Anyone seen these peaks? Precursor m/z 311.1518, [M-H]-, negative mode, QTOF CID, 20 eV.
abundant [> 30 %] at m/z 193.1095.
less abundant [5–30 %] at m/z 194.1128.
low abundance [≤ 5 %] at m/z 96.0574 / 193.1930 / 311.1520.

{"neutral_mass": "312.1586", "formula": "C17H20N4O2", "precursor_ion": "C17H19N4O2-", "smiles": "Cc1cc(NC(=O)C2CCCN2C(=O)Cc2ccccc2)[nH]n1"}
